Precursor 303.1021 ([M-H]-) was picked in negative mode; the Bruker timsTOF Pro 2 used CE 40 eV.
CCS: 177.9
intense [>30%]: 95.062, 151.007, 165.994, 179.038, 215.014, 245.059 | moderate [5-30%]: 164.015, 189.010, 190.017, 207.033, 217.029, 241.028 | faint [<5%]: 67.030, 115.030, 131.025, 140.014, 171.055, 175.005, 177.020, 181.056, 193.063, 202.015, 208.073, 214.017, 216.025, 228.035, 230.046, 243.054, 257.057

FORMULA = C15H17ClN4O
SMILES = CCn1cc(C(=O)Nc2cc(Cl)ccc2NC2CC2)cn1
